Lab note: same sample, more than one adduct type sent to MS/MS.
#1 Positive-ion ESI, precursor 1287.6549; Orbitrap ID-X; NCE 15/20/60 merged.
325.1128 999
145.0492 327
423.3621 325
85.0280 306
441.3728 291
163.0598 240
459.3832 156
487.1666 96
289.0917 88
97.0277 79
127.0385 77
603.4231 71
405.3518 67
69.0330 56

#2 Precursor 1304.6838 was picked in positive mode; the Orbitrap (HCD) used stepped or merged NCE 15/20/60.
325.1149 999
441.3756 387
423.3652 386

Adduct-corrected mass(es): 1286.6476 from 1287.6549 as [M+H]+; 1286.6500 from 1304.6838 as [M+NH4]+.
Formula: C60H102O29
Fragments: from the [M+H]+ precursor, 487.1666 C18H31O15+; 325.1128 C12H21O10+; 163.0598 C6H11O5+; 145.0492 C6H9O4+; 85.0280 C4H5O2+
Name: Isomogroside V
Smiles: CC(CCC(OC1OC(COC2OC(CO)C(O)C(O)C2O)C(O)C(O)C1OC1OC(CO)C(O)C(O)C1O)C(C)(C)O)C1CCC2(C)C3CC=C4C(CCC(OC5OC(CO)C(OC6OC(CO)C(O)C(O)C6O)C(O)C5O)C4(C)C)C3(C)C(O)CC12C
